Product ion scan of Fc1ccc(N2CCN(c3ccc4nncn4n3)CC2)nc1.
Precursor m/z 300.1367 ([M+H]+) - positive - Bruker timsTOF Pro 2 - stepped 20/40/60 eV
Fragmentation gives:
mass/charge	abundance	ion
94.0405	3
96.0251	13	C5H3FN+
107.0607	3	C6H7N2+
108.0562	2
121.0514	16	C5H5N4+
123.0358	2	C6H4FN2+
125.0515	6	C6H6FN2+
137.0514	6	C7H6FN2+
139.0671	8	C7H8FN2+
151.0671	3	C8H8FN2+
153.0827	2	C8H10FN2+
162.0778	10	C7H8N5+
163.0700	3
165.0829	12	C9H10FN2+
180.0939	3	C9H11FN3+
300.1373	100	C14H15FN7+
CCS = 172.4
